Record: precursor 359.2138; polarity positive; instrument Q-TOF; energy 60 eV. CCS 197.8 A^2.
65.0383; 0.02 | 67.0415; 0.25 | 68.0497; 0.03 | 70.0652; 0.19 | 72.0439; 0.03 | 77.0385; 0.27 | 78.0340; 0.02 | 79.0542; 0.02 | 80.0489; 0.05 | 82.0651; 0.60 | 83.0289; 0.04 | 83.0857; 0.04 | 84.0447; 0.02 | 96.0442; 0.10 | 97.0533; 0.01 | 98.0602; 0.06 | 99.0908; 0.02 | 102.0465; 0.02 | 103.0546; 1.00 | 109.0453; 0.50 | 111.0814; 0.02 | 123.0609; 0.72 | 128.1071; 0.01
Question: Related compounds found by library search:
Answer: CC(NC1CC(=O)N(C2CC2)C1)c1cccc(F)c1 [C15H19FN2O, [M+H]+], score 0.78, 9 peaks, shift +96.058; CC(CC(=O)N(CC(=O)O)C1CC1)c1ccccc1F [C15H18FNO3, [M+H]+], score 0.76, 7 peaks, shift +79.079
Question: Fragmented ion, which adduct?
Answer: [M+H]+
Question: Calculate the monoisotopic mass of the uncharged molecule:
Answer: 358.2057
Question: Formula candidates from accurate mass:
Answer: C16H30F4N2S (-0.2 ppm), C21H27FN2O2 (+2.4 ppm), C20H32ClFO2 (-2.7 ppm), C12H31ClN6O4 (-8.4 ppm); 43 CHNOPSFCl formulas within 10 ppm
Question: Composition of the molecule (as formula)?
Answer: C21H27FN2O2
Question: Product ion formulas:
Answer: 123.0609 C8H8F+; 109.0453 C7H6F+; 103.0546 C8H7+; 96.0442 C5H6NO+; 82.0651 C5H8N+; 77.0385 C6H5+; 70.0652 C4H8N+; 67.0415 C4H5N+
Question: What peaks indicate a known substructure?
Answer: 109.0453 = fluorobenzyl; 77.0385 = phenyl; 70.0652 = pyrrolinium (proline/pyrrolidine immonium)
Question: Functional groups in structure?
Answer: amide; benzene ring; piperidine; pyrrolidine; aryl fluoride
Question: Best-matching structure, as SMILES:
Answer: CCCC1CC1C(=O)N1CC2C(C1)C2NC(=O)CCc1ccccc1F
